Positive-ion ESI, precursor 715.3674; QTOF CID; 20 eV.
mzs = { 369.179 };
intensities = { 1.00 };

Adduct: [2M+Na]+
Formula: C19H26N2O4
